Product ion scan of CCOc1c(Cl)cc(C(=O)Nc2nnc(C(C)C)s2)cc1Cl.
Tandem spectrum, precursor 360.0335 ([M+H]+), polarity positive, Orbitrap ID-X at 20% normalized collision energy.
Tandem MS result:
INTENSE (30-100%): [216.9816 [C9H7Cl2O2+],360.0330 [C14H16Cl2N3O2S+]]
MODERATE (5-30%): [188.9505 [C7H3Cl2O2+]]
FAINT (0-5%): [332.0022 [C12H12Cl2N3O2S+]]
